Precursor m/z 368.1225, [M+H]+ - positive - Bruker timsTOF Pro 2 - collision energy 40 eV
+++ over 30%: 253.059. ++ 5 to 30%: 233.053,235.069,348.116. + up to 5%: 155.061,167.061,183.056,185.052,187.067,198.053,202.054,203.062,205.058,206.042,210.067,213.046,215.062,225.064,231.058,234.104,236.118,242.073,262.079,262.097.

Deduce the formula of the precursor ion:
C17H17F3N3O3+
What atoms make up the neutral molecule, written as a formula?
C17H16F3N3O3
Candidate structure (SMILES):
Cc1ccccc1-n1ncc(C(=O)N2CCC(C(=O)O)C2)c1C(F)(F)F
Molecule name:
1-[1-(2-methylphenyl)-5-(trifluoromethyl)-1H-pyrazole-4-carbonyl]pyrrolidine-3-carboxylic acid
